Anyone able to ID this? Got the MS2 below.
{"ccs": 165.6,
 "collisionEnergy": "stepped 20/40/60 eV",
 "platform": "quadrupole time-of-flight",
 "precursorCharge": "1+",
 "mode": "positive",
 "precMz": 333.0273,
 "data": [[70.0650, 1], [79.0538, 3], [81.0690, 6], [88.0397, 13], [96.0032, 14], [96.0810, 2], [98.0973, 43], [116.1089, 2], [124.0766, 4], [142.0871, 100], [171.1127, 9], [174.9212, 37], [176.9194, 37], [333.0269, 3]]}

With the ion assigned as [M+H]+, the free molecule has mass 333.0273 - 1.0073 = 332.0200.
Elemental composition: C12H17BrN2O2S, +1.8 ppm, RDBE 5.
Breaking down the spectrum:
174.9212 C5H4BrS+, loss of C7H14N2O2
171.1127 C8H15N2O2+, loss of C4H3BrS
142.0871 C7H12NO2+, loss of C5H6BrNS
98.0973 C6H12N+, loss of C6H6BrNO2S
96.0032 C5H4S+, loss of C7H14BrN2O2
Matched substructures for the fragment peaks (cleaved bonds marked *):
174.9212 *Cc1ccc(Br)s1
171.1127 *CNC(=O)N1CCCC(O)CC1
142.0871 *C(=O)N1CCCC(O)CC1
98.0973 *C1CCCN(*)CC1
Spectrum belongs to N-[(5-bromothiophen-2-yl)methyl]-4-hydroxyazepane-1-carboxamide (C12H17BrN2O2S); structure given as O=C(NCc1ccc(Br)s1)N1CCCC(O)CC1.
